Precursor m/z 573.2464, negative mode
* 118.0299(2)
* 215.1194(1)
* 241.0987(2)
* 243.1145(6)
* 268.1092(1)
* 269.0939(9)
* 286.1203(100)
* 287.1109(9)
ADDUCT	[2M-H]-
FORMULA	C15H17N3O3
GROUPS	amide; phenol; nitrile; benzene ring; piperidine
SMILES	CC1CCN(C(=O)c2ccc(C#N)c(O)c2)C(C(N)=O)C1
INSTRUMENT	Bruker timsTOF Pro 2
COLLISION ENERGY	20/40/60 eV combined
CCS	231.2
